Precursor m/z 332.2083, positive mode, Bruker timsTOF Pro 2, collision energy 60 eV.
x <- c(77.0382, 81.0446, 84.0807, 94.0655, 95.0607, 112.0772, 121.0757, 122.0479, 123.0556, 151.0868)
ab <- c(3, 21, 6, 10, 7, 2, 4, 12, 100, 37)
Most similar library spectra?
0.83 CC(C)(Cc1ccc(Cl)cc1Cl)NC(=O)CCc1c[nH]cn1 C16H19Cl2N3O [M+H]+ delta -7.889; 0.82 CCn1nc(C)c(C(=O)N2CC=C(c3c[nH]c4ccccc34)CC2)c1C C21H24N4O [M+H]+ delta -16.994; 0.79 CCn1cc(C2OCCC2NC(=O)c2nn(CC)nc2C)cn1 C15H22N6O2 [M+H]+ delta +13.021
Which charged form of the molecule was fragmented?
[M+H]+
Deduce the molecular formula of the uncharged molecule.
C17H25N5O2
Which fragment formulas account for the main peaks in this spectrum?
151.0868 C8H11N2O+, 123.0556 C6H7N2O+, 95.0607 C5H7N2+, 94.0655 C6H8N+, 81.0446 C4H5N2+
Compound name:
1-ethyl-3,5-dimethyl-N-{[(2R,3S)-2-(1H-pyrazol-4-yl)oxan-3-yl]methyl}-1H-pyrazole-4-carboxamide
Top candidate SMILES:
C(=O)(NCC1CCCOC1c1cn[nH]c1)c1c(C)nn(CC)c1C
